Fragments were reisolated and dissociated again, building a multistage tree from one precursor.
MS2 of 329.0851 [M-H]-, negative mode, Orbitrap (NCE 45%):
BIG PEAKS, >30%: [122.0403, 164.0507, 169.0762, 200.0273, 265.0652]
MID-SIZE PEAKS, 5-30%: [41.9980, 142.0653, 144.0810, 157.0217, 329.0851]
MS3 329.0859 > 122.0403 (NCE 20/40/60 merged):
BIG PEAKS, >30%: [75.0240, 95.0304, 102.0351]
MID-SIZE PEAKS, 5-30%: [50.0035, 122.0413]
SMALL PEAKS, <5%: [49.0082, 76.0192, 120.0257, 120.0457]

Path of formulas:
C18H15ClFN2O- -(C11H10ClNO)-> C7H5FN-
formula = C18H16ClFN2O
smiles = O=C(CCc1ccc2[nH]ccc2c1)NCc1ccc(F)c(Cl)c1
name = N-[(3-CHLORO-4-FLUOROPHENYL)METHYL]-3-(1H-INDOL-5-YL)PROPANAMIDE
